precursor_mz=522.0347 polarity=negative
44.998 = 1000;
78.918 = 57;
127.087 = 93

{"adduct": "[M+HCOO]-", "formula": "C20H20BrN3O4S", "name": "1-[(9-BROMO-5,5-DIOXIDO-6H-DIBENZO[C,E][1,2]THIAZIN-6-YL)ACETYL]-4-PIPERIDINECARBOXAMIDE", "smiles": "NC(=O)C1CCN(C(=O)CN2c3ccc(Br)cc3-c3ccccc3S2(=O)=O)CC1", "instrument": "Orbitrap ID-X", "collision_energy": "NCE 60"}
